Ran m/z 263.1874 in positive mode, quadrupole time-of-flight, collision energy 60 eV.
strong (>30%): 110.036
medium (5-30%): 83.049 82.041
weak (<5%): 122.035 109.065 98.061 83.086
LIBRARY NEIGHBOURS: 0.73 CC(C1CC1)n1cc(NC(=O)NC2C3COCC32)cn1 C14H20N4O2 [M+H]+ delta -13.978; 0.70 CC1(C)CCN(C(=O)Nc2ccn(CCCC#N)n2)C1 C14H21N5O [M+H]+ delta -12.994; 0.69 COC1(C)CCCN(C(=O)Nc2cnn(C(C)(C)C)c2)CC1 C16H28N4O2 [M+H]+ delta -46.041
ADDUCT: [M+H]+
NEUTRAL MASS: 262.1794
FORMULA: C14H22N4O
SMILES: C=CCN(C)C(=O)Nc1ccnn1C1CCCCC1
